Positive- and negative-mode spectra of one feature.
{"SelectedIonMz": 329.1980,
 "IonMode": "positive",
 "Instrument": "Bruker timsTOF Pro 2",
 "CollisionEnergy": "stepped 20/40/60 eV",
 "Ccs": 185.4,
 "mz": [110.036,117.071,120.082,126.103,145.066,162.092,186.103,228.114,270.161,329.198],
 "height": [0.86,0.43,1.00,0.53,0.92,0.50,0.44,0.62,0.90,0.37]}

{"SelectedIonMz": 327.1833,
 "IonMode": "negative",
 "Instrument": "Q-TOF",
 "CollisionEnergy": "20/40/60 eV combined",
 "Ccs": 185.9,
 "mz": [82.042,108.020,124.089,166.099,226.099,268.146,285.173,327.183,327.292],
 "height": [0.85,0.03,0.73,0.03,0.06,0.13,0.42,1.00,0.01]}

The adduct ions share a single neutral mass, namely 328.1907 from 329.1980 as [M+H]+; 328.1906 from 327.1833 as [M-H]-.
Formula	C18H24N4O2
Fragments	from the [M-H]- precursor, 285.173 C16H21N4O-; 268.146 C16H18N3O-; 226.099 C13H12N3O-; 124.089 C6H10N3-; 82.042 C3H4N3-
Smiles	CC(=O)NC(CC(=O)Nc1ccnn1C(C)C)c1ccc(C)cc1
